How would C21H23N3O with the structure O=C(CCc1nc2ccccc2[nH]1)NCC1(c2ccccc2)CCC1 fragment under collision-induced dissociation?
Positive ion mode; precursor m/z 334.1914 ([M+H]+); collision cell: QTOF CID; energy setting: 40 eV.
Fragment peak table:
(173.072 100%) = C10H9N2O+
(131.061 32%) = C8H7N2+
(91.055 23%) = C7H7+
(145.077 11%) = C9H9N2+
(117.070 2%) = C9H9+
